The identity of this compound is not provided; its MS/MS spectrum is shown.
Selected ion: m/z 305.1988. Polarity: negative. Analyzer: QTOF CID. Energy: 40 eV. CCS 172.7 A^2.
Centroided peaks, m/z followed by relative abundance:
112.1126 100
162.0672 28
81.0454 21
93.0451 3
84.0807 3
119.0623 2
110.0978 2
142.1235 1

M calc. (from [M-H]-): 305.1988 + 1.0073 = 306.2061 Da
Mass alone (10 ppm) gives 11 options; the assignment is C16H26N4O2, error +1.6 ppm, RDBE 6.
Fragment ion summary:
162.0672 C8H8N3O-, loss of C8H17NO
112.1126 C7H14N-, loss of C9H11N3O2
81.0454 C4H5N2-, loss of C12H20N2O2
Record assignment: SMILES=CC(C)C1CN(C(=O)NC2CCc3[nH]cnc3C2)CCCO1; formula=C16H26N4O2
